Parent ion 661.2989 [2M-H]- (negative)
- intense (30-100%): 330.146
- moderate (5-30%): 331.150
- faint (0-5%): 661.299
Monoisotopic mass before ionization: 331.1532. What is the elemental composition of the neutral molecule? C17H21N3O4. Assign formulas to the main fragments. 330.146 C17H20N3O4-. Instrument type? Bruker timsTOF Pro 2. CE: 20 eV. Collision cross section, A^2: 261.3.
